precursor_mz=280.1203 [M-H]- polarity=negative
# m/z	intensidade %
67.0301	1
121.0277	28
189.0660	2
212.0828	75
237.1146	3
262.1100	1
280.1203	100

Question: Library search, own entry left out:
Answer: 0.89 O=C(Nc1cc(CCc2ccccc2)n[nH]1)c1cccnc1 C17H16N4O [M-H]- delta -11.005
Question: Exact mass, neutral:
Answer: 281.1277
Question: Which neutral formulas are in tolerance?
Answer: C15H15N5O (-0.3 ppm), C11H20FNO6 (+0.4 ppm), C13H20N3O2P (-6.2 ppm), C14H20ClN3O (-6.8 ppm); 17 CHNOPSFCl formulas within 10 ppm
Question: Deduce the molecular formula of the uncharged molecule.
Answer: C15H15N5O
Question: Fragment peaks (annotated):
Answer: 212.0828 C12H10N3O-, 121.0277 C5H3N3O-
Question: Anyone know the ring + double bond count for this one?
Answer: 11
Question: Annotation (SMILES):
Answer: c1c(CCc2ccccc2)n[nH]c1NC(=O)c1cc[nH]n1
Question: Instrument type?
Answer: Bruker timsTOF Pro 2
Question: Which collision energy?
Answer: 20/40/60 eV combined
Question: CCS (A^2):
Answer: 181.8
